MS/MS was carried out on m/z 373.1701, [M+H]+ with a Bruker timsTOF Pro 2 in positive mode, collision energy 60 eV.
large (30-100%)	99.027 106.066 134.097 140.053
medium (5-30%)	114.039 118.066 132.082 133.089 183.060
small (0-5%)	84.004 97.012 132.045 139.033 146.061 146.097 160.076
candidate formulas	C16H31ClFO4P (-1.2 ppm), C19H24N4O2S (+2.2 ppm), C16H28N4O2S2 (-6.8 ppm); 83 CHNOPSFCl formulas within 10 ppm
formula	C19H24N4O2S
fragments	183.060 C8H11N2OS+, 140.053 C7H10NS+, 134.097 C9H12N+, 133.089 C9H11N+, 132.082 C9H10N+, 118.066 C8H8N+, 114.039 C5H8NS+, 106.066 C7H8N+
rdbe	10
smiles	Cc1nc(C)c(C(C)NC(=O)NCC(=O)N2CCCc3ccccc32)s1
